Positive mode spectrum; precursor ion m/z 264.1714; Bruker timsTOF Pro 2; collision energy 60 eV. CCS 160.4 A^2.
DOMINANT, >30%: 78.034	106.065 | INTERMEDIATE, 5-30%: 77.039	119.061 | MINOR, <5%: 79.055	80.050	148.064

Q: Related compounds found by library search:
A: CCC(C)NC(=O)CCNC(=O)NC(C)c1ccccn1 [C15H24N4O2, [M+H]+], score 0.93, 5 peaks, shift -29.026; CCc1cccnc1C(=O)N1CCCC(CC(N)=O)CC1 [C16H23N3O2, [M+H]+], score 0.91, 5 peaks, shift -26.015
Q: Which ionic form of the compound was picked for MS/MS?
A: [M+H]+
Q: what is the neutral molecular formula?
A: C14H21N3O2
Q: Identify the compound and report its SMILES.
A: O=C(NCC(=O)NC(C)c1ccccn1)C(C)(C)C
